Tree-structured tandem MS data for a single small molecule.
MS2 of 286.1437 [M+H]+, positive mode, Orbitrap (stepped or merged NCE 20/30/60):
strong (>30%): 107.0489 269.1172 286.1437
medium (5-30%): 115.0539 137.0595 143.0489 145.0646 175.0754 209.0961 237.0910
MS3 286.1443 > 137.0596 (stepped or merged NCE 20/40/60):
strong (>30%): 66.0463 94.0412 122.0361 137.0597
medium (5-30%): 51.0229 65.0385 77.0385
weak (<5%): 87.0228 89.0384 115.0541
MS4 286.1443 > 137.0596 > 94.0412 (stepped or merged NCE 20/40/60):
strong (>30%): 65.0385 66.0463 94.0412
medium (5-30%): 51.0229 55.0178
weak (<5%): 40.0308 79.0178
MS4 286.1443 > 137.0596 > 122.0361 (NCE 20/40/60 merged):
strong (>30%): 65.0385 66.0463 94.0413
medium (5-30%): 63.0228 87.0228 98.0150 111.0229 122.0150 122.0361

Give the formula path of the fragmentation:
C17H20NO3+ -(C9H11NO)-> C8H9O2+ -(C2H3O)-> C6H6O+
C17H20NO3+ -(C9H11NO)-> C8H9O2+ -(CH3)-> C7H6O2+
formula	C17H19NO3
smiles	COc1cc2c(cc1O)C(Cc1ccc(O)cc1)NCC2
name	Coclaurine
